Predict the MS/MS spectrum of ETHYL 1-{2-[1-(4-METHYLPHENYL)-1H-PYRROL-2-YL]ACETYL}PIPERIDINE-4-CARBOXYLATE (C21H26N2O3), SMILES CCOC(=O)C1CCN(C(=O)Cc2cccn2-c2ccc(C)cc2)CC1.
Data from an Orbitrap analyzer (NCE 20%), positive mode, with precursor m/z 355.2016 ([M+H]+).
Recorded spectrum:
158.117 / 592; 170.096 / 720; 198.091 / 66; 355.201 / 1000.
